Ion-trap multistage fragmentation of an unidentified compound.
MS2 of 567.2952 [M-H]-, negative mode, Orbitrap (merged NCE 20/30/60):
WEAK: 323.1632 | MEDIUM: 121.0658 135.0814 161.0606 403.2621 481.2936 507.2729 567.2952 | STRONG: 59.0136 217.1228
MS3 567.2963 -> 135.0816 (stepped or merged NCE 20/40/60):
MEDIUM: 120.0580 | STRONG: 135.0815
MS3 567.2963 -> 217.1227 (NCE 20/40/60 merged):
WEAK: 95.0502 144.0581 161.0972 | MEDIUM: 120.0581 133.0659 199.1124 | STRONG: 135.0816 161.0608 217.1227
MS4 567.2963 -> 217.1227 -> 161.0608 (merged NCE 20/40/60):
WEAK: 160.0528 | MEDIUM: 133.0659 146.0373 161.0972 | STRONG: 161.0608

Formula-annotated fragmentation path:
C33H43O8- -(C24H32O7)-> C9H11O-
C33H43O8- -(C19H26O6)-> C14H17O2- -(C4H8)-> C10H9O2-
{"formula": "C33H44O8", "smiles": "CC(=O)OC1CC2(C)C(CCC3C4(C)C=CC(=O)C(C)C4C(OC(C)=O)C(=O)C32C)C1=C(CCC=C(C)C)C(=O)O", "name": "helvolic acid"}
